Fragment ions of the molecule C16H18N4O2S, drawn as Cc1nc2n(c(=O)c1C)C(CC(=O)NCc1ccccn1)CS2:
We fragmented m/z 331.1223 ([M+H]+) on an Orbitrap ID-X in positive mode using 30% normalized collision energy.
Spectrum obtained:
dominant [> 30 %] at m/z 223.054 [C10H11N2O2S+]	175.086 [C10H11N2O+].
intermediate [5–30 %] at m/z 132.068 [C8H8N2+]	160.099 [C10H12N2+]	195.059 [C9H11N2OS+]	147.091 [C9H11N2+]	331.121 [C16H19N4O2S+].
minor [≤ 5 %] at m/z 109.076 [C6H9N2+].
